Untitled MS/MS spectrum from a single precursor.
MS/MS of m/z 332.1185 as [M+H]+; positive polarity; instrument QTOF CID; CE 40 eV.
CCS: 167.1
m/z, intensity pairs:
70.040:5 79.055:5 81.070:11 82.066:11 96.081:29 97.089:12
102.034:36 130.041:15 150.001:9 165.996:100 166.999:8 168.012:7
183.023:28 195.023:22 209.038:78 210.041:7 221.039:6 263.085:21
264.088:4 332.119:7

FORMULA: C15H17N5O2S
SMILES: N#Cc1ccccc1S(=O)(=O)N1CCCC(Cn2cncn2)C1
